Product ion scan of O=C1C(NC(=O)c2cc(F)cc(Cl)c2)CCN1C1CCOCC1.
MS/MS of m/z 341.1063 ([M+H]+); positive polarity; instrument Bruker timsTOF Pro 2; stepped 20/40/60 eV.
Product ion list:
83.0496 6 C5H7O+
84.0446 6 C4H6NO+
86.0606 5 C4H8NO+
108.9848 4
128.9910 31 C6H3ClF+
156.0015 5 C7H4ClFN+
156.9873 52 C7H3ClFO+
168.1031 18
239.0391 8 C11H9ClFN2O+
257.0500 12 C11H11ClFN2O2+
323.0969 40 C16H17ClFN2O2+
341.1069 100 C16H19ClFN2O3+
Collision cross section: 181.9
